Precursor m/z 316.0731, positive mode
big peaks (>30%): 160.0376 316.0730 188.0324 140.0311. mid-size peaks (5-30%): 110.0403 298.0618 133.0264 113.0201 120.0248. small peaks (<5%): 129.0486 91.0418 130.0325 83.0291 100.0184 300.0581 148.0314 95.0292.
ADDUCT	[M+H]+
FORMULA	C13H12F3N3OS
FRAGMENTS	188.0324 C8H5F3NO+, 160.0376 C7H5F3N+, 140.0311 C7H4F2N+
SMILES	FC(F)(F)c1ccc(C(=O)Nc2nc(C)c(C)s2)c(C)n1
NAME	N-(4,5-dimethyl-1,3-thiazol-2-yl)-2-methyl-6-(trifluoromethyl)pyridine-3-carboxamide
INSTRUMENT	Bruker timsTOF Pro 2
COLLISION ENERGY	20/40/60 eV combined
CCS	172.7
